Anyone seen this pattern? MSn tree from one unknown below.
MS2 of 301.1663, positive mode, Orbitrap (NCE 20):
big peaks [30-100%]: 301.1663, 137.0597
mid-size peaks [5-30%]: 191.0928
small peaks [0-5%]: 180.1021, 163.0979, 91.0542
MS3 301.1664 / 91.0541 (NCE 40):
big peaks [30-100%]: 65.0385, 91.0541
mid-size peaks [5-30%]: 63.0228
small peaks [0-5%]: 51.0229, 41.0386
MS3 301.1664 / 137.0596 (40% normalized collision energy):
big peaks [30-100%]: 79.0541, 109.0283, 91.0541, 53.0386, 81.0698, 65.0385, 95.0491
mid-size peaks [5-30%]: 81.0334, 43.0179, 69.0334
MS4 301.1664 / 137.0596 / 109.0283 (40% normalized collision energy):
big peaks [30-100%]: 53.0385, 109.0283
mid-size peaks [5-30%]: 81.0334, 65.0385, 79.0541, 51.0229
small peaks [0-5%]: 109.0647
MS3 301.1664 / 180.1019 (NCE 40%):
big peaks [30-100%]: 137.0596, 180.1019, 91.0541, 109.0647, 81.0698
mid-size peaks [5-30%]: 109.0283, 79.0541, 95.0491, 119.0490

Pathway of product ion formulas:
C16H21N4O2+, minus C9H14N4O2 gives C7H7+
C16H21N4O2+, minus C8H12N4 gives C8H9O2+, minus C2H4 gives C6H5O2+
C16H21N4O2+, minus C6H7N3 gives C10H14NO2+
{"adduct": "[M+H]+", "formula": "C16H20N4O2", "smiles": "CC(C)c1ccoc1C(=O)N1CCN(c2cccnn2)CC1"}
